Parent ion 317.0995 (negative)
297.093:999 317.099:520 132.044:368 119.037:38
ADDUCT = [M-H]-
CANDIDATE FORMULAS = C14H15FN6S (+1.5 ppm), C10H20F2N2O5S (+2.1 ppm), C9H21F2N4O2PS (-7.3 ppm); 63 CHNOPSFCl formulas within 10 ppm
FORMULA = C14H15FN6S
FRAGMENTS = 297.093 C14H13N6S-; 132.044 C6H4N4-; 119.037 C5H3N4-
NAME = 5-({[(2S,4S)-4-fluoro-1-[(1,3-thiazol-2-yl)methyl]pyrrolidin-2-yl]methyl}amino)pyrazine-2-carbonitrile
SMILES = N#Cc1cnc(NCC2CC(F)CN2Cc2nccs2)cn1
INSTRUMENT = Bruker timsTOF Pro 2
COLLISION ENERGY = 20 eV
CCS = 174.5
